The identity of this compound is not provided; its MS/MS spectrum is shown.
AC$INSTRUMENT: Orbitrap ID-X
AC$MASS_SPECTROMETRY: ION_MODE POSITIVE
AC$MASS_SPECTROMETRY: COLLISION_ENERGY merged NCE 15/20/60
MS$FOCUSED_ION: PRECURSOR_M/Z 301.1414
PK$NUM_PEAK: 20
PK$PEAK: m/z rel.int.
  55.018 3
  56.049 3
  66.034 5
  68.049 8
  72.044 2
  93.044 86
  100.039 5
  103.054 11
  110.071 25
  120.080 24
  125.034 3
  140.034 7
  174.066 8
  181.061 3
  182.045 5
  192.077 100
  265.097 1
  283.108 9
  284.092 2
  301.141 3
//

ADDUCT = [M+H]+
FORMULA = C14H16N6O2
SMILES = O=C(CCC(=O)NN=Cc1ccc[nH]1)NN=Cc1ccc[nH]1
